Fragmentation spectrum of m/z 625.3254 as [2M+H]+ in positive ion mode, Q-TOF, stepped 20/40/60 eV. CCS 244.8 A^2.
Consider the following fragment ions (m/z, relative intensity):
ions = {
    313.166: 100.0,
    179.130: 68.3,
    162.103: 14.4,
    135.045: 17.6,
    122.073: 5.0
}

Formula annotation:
C17H20N4O2
Structural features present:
amide; phenol; benzene ring
Tentative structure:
Cc1cc(O)ccc1C(=O)NCc1nnc(C2CC2)n1C1CC1
